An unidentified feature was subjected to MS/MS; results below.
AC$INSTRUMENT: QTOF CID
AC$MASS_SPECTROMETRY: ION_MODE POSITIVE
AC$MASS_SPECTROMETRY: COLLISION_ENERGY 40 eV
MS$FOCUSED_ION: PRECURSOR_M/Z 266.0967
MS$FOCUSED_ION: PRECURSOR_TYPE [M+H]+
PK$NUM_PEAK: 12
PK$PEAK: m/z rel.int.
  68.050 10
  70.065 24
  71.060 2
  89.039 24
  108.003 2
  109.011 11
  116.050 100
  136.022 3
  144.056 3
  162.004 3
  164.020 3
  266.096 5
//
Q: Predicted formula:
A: C12H15N3O2S
Q: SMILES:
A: Cc1ccc(C#N)cc1S(=O)(=O)NC1CCNC1
Q: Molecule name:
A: 5-cyano-2-methyl-N-(pyrrolidin-3-yl)benzene-1-sulfonamide
